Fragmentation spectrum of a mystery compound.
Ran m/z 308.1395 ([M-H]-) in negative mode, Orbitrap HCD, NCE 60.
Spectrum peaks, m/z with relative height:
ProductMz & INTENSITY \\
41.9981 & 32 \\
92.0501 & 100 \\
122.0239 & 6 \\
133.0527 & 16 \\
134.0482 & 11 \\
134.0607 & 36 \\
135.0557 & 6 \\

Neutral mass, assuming [M-H]-: 308.1395 + 1.0073 = 309.1468 Da.
Note: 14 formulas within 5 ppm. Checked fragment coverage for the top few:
C13H19F4N3O +1.1 ppm, 97%
C8H17F2N9O2 -1.8 ppm, 100%
C18H19N3O2 -3.1 ppm, 100%
C9H21FN7O2P -3.4 ppm, 100%
Parsimony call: C18H19N3O2 (-3.1 ppm, RDBE 11) beats C8H17F2N9O2, which covers the fragments equally but needs more heteroatom kinds.
Assign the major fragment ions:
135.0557 C7H7N2O-, loss of C11H11NO
134.0607 C8H8NO-, loss of C10H10N2O
134.0482 C7H6N2O-, loss of C11H12NO
133.0527 C8H7NO-, loss of C10H11N2O
92.0501 C6H6N-, loss of C12H12N2O2
41.9981 CNO-, loss of C17H18N2O; cyanate
Rough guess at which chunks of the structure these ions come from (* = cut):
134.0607 *c1ccc(NC(C)=O)cc1
133.0527 *c1ccc(NC(C)=O)cc1
We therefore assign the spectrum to CC(=O)Nc1ccc(C(=O)NCc2ccc(C3CC3)nc2)cc1, a compound of formula C18H19N3O2.
